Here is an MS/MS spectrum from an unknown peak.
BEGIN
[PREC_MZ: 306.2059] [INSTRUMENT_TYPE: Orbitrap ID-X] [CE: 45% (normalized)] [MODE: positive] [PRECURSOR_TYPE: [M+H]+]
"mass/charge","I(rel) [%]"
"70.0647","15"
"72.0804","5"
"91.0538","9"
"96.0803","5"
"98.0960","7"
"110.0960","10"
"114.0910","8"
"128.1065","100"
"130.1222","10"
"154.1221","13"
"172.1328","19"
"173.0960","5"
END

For [M+H]+ the neutral molecule weighs 306.2059 - 1.0073 = 305.1986.
Got 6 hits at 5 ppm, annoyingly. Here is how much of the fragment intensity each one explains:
C13H28ClN5O +1.3 ppm, 86%
C18H27NO3 -1.5 ppm, 98%
C12H28N5O2P +1.8 ppm, 96%
C11H24FN7O2 +3.5 ppm, 93%
The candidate C18H27NO3 wins on explained fragment intensity; error -1.5 ppm, RDBE 6.
Going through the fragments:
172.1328 C9H18NO2+, loss of C9H10O
154.1221 C9H16NO+, loss of C9H12O2
130.1222 C7H16NO+, loss of C11H12O2
128.1065 C7H14NO+, loss of C11H14O2
114.0910 C6H12NO+, loss of C12H16O2
110.0960 C7H12N+, loss of C11H16O3
98.0960 C6H12N+, loss of C12H16O3
91.0538 C7H7+, loss of C11H21NO3; benzyl/tropylium
70.0647 C4H8N+, loss of C14H20O3
Fragment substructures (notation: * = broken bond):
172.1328 *CC(O)CN1CC(C)OC(C)C1
154.1221 *CC(*)CN1CC(C)OC(C)C1
130.1222 *CN1CC(C)OC(C)C1
128.1065 *CN1CC(C)OC(C)C1
Solution: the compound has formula C18H27NO3 and SMILES C=CCc1ccccc1OCC(O)CN1CC(C)OC(C)C1.
